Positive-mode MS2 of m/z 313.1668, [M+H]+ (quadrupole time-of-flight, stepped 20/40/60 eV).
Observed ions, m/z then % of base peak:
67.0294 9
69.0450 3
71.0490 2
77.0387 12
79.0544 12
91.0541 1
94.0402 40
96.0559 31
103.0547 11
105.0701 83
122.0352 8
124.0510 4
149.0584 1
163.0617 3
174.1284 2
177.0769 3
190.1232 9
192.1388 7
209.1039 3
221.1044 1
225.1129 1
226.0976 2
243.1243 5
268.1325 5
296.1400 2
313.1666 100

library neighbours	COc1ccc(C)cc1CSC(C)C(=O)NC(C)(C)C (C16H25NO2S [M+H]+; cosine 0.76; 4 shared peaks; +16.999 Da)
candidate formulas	C17H20N4O2 (+2.9 ppm), C16H25ClN2O2 (-3.0 ppm), C13H28O6S (-3.6 ppm), C14H24N4O2S (-7.9 ppm), C12H18F2N8 (-8.7 ppm); 31 CHNOPSFCl formulas within 10 ppm
formula	C17H20N4O2
precursor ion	C17H21N4O2+
diagnostic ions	77.0387 = phenyl
smiles	Nc1nccnc1C(=O)N(CCc1ccccc1)C1CCOC1
name	3-amino-N-(oxolan-3-yl)-N-(2-phenylethyl)pyrazine-2-carboxamide
